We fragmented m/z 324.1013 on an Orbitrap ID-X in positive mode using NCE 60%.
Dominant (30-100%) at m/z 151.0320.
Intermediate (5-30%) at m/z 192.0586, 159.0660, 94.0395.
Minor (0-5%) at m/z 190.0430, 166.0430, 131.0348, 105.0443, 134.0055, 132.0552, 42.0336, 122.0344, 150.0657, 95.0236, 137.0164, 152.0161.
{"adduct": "[M+H]+", "formula": "C15H13N7S", "smiles": "CN(c1ncnc2ccsc12)C1CN(c2nccnc2C#N)C1"}
